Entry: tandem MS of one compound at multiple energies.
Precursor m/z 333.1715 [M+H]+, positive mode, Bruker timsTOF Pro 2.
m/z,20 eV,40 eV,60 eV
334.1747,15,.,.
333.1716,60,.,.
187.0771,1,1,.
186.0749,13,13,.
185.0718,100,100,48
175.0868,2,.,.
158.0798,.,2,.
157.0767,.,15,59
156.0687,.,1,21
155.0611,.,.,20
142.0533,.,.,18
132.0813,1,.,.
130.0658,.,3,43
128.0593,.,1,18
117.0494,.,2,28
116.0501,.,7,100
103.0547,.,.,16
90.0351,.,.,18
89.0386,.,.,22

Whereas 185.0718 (C11H9N2O+) is the most intense fragment under gentle conditions, 116.0501 (C8H6N+) prevails under harsh ones.
Which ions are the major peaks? 185.0718 C11H9N2O+; 157.0767 C10H9N2+; 156.0687 C10H8N2+; 155.0611 C10H7N2+; 142.0533 C9H6N2+; 130.0658 C9H8N+; 116.0501 C8H6N+; 103.0547 C8H7+. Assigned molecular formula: C20H20N4O. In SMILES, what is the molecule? Cc1ccnn1-c1ccc(C(=O)N2CCCC2c2ccccn2)cc1.
